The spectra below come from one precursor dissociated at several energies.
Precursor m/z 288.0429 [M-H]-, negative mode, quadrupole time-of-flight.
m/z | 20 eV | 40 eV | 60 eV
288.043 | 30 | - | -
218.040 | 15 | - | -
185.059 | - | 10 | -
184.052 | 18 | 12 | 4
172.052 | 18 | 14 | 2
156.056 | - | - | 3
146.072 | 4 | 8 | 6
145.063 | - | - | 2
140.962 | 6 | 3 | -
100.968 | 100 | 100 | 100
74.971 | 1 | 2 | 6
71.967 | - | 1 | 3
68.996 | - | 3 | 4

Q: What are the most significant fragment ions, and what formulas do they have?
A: 218.040 C10H8N3OS-; 172.052 C9H6N3O-; 100.968 CF3S-
Q: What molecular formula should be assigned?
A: C11H10F3N3OS
Q: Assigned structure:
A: Cc1ccc(NC(=O)CSC(F)(F)F)c2[nH]ncc12
